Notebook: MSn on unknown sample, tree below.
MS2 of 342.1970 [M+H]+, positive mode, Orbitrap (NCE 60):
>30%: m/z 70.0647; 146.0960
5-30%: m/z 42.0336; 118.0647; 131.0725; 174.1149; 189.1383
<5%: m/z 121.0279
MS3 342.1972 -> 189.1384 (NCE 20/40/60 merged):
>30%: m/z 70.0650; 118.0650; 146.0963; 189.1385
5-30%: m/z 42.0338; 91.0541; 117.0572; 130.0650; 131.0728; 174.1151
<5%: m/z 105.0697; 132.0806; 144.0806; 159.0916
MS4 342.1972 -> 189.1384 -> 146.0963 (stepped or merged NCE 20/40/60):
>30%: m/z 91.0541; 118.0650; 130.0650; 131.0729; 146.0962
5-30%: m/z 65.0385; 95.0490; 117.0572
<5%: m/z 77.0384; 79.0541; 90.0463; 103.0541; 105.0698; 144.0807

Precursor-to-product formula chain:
C20H25FN3O+ -(C8H8FNO)-> C12H17N2+ -(C2H5N)-> C10H12N+
Formula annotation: C20H24FN3O. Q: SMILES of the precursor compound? Cc1ccccc1N1CCN(CCC(=O)Nc2ccc(F)cc2)CC1. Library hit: N-(4-fluorophenyl)-3-[4-(2-methylphenyl)piperazin-1-yl]propanamide.
